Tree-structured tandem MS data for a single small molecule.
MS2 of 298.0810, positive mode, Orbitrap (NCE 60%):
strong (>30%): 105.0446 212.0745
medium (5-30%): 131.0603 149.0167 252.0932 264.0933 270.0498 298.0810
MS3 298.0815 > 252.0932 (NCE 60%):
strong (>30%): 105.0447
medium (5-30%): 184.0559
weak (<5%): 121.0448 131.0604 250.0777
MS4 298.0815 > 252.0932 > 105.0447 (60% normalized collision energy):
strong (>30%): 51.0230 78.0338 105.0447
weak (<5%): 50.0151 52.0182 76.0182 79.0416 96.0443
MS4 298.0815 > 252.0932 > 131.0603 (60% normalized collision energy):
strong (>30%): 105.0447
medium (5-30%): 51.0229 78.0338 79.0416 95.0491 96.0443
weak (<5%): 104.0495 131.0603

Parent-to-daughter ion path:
C16H13FN3S+ -(CH2S)-> C15H11FN3+
1. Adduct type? [M+H]+
2. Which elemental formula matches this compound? C16H12FN3S
3. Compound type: Imidazoles
4. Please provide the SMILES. Fc1ccc(-c2nc3n(c2-c2ccncc2)CCS3)cc1
